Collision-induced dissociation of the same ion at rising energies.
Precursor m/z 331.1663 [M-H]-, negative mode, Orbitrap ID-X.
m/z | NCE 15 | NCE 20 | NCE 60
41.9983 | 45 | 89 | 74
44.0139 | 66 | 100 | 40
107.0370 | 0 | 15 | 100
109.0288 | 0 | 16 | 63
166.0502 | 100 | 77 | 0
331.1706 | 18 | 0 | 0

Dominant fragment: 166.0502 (C8H8NO3-) at low energy, 107.0370 (C6H5NO-) at high energy.
1. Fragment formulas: 166.0502 C8H8NO3-, 107.0370 C6H5NO-, 44.0139 CH2NO-, 41.9983 CNO-
2. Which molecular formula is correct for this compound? C18H24N2O4
3. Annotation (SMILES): CCCCOc1ccc(NC(=O)NCCC(O)c2ccoc2)cc1
